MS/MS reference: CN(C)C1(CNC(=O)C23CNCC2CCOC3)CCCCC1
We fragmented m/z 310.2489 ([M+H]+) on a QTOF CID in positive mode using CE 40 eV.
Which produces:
82.0656 : 20
95.0863 : 31
97.0656 : 31
112.1131 : 6
124.1125 : 11
125.0600 : 21
126.0921 : 100
145.0769 : 87
154.0871 : 79
171.1137 : 27
247.1814 : 12
265.1915 : 41
